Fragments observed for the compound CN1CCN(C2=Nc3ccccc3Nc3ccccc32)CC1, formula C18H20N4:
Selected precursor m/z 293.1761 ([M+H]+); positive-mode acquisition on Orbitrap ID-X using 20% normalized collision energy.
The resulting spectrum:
Tall, > 30 %: 236.1184, 293.1763
Medium, 5–30 %: 84.0808
Short, ≤ 5 %: 262.1341
